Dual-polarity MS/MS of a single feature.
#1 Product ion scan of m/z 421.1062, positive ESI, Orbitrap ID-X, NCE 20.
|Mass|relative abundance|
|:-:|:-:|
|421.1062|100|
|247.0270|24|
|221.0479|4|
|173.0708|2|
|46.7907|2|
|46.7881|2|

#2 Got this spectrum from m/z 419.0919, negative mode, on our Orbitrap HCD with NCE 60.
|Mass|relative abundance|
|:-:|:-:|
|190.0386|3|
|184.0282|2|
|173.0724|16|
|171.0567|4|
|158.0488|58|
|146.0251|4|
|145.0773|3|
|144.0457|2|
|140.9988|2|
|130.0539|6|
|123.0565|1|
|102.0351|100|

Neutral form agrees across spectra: 420.0989 from 421.1062 as [M+H]+, 420.0992 from 419.0919 as [M-H]-.
Question: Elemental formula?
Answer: C22H17ClN4O3
Question: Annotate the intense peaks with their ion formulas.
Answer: from the [M-H]- precursor, 173.0724 C10H9N2O-, 171.0567 C10H7N2O-, 146.0251 C8H4NO2-, 145.0773 C9H9N2-, 130.0539 C8H6N2-
Question: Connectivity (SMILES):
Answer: Cn1nc(CC(=O)Nc2ccc(Oc3ccncc3)c(Cl)c2)c2ccccc2c1=O
Question: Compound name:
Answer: N-[3-chloro-4-(pyridin-4-yloxy)phenyl]-2-(3-methyl-4-oxo-3,4-dihydrophthalazin-1-yl)acetamide
